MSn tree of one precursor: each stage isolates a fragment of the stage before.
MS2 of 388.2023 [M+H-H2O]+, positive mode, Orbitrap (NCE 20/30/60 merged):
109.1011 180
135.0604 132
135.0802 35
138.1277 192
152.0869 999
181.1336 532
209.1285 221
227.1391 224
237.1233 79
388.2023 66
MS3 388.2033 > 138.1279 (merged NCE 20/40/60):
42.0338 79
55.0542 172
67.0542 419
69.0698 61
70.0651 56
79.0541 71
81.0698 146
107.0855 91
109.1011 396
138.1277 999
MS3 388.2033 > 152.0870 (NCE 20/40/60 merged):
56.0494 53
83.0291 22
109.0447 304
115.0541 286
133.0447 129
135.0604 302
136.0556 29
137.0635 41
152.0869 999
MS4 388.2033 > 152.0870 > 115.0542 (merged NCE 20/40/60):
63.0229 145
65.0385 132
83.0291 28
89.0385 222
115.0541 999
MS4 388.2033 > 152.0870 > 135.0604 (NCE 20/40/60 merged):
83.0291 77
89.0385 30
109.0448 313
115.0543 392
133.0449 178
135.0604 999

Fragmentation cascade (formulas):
C21H27FN3O3+ -(C12H11FN2O3)-> C9H16N+
C21H27FN3O3+ -(C12H16N2O3)-> C9H11FN+ -(FH4N)-> C9H7+
C21H27FN3O3+ -(C12H16N2O3)-> C9H11FN+ -(H3N)-> C9H8F+
Formula	C21H28FN3O4
Smiles	O=C1NC2(CC(C)CC(C)C2)C(=O)N1CC(=O)NC(C)C(O)c1ccc(F)cc1
